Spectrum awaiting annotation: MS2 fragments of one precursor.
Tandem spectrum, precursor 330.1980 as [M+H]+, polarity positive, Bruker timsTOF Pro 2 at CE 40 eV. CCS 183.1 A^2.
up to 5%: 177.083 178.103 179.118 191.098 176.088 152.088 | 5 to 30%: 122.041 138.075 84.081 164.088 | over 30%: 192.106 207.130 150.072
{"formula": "C19H24FN3O", "groups": "tertiary amine, aniline nitrogen, benzene ring, piperazine, aryl fluoride", "name": "3-{[4-(2-fluorophenyl)-2-methylpiperazin-1-yl]methyl}-4,5,6,7-tetrahydro-1,2-benzoxazole", "smiles": "C1CN(c2ccccc2F)CC(C)N1Cc1noc2c1CCCC2"}
